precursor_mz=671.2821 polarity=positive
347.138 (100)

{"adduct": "[2M+Na]+", "neutral_mass": "324.1474", "formula": "C19H20N2O3", "instrument": "Bruker timsTOF Pro 2", "collision_energy": "20/40/60 eV combined", "ccs": "247.9"}
